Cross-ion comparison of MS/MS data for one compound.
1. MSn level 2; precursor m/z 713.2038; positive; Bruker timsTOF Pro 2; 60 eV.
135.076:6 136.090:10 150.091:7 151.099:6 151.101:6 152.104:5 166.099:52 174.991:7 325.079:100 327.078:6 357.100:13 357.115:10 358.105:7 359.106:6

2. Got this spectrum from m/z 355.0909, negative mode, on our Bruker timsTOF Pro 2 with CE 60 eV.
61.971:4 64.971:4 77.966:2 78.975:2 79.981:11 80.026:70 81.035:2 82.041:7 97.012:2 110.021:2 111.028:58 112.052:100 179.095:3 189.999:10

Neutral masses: 356.0983 from 713.2038 as [2M+H]+; 356.0982 from 355.0909 as [M-H]-.
FORMULA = C14H20N4O3S2
FRAGMENTS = from the [2M+H]+ precursor, 325.079 C13H17N4O2S2+, 151.099 C7H11N4+
SMILES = COCc1nc2n(n1)CCCC2NS(=O)(=O)c1cc(C)sc1C
NAME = N-[2-(methoxymethyl)-5H,6H,7H,8H-[1,2,4]triazolo[1,5-a]pyridin-8-yl]-2,5-dimethylthiophene-3-sulfonamide
